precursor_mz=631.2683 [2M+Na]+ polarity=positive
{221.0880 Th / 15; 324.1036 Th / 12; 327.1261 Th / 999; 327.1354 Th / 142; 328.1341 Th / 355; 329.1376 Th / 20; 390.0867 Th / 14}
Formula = C17H18F2N2O
Smiles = CC(CNC(=O)CCc1ccccn1)c1ccc(F)c(F)c1
Instrument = Bruker timsTOF Pro 2
Collision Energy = 40 eV
Ccs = 235.3
